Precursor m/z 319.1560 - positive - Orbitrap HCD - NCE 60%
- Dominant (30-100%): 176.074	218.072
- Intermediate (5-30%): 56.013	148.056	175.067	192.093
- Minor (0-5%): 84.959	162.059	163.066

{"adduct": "[M+H]+", "neutral_mass": "318.1492", "formula": "C16H19FN4O2", "rdbe": "9", "groups": "urea; benzene ring; imidazole; aryl fluoride", "smiles": "CC1(NC(=O)NCc2ccc(-n3ccnc3)c(F)c2)CCOC1"}
